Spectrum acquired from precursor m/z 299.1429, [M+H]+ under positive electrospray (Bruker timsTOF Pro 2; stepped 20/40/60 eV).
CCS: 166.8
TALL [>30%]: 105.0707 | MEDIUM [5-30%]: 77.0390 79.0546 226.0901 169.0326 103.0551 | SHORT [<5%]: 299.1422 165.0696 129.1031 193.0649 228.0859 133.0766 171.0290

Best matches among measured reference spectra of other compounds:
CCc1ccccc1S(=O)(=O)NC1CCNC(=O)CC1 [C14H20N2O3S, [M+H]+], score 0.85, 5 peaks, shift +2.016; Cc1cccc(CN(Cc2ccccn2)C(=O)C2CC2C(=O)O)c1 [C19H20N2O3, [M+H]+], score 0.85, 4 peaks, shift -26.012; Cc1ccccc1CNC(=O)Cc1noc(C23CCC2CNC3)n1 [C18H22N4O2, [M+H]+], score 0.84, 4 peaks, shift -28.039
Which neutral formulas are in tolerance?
C14H22N2O3S (+1.7 ppm), C10H21F2N4O2P (-4.7 ppm), C11H20F2N2O5 (+5.4 ppm), C16H23ClO3 (+6.9 ppm); 32 CHNOPSFCl formulas within 10 ppm
What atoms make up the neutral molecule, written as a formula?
C14H22N2O3S
Main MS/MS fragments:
226.0901 C11H16NO2S+, 105.0707 C8H9+, 77.0390 C6H5+
Can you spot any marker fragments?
77.0390 = phenyl
Give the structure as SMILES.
CCNC(=O)CN(CC)S(=O)(=O)c1ccc(C)cc1C
